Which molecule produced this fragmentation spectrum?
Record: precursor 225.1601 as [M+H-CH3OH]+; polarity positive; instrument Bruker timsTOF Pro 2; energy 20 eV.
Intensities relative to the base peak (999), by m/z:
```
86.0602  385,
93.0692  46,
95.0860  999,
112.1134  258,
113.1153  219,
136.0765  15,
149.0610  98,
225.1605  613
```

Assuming [M+H-CH3OH]+, what neutral mass results? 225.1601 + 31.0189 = 256.1790 Da.
3 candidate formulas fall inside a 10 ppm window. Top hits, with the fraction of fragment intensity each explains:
C13H24N2O3 +1.3 ppm, 84%
C13H24N2O3 (+1.3 ppm, RDBE 3) gives the best fit to the product ions.
Assign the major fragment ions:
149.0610 C9H9O2+, loss of C3H12N2
112.1134 C7H14N+, loss of C5H7NO2
95.0860 C7H11+, loss of C5H10N2O2
93.0692 C7H9+, loss of C5H12N2O2
86.0602 C4H8NO+, loss of C8H13NO
Cleavage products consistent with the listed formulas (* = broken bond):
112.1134 *NC1CC(*)(C)C1(C)C
95.0860 *C1CC(*)(C)C1(C)C
93.0692 *C1CC(*)(C)C1(C)C
86.0602 *C1CNCCO1
Assigned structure COC1(C)CC(NC(=O)C2CNCCO2)C1(C)C; molecular formula C13H24N2O3.
